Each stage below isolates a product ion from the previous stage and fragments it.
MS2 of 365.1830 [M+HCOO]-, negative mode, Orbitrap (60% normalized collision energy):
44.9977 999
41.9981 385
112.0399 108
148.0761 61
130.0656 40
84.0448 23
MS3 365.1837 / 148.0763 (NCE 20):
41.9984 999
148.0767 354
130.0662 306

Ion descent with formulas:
C17H25N4O5-, minus C8H15N3O4 gives C9H10NO-
Formula	C16H24N4O3
Smiles	CC(NC(=O)CNC(C)(C(N)=O)c1ccccc1)C(=O)N(C)C
